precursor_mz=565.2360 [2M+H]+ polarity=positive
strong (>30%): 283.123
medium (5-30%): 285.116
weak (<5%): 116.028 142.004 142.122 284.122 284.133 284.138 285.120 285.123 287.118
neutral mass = 282.1150
formula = C12H18N4O2S
fragments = 283.123 C12H19N4O2S+
smiles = Cc1nnc(NC(=O)NC2CC3CC(CO)CC32)s1
instrument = Bruker timsTOF Pro 2
collision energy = 20 eV
ccs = 235.9
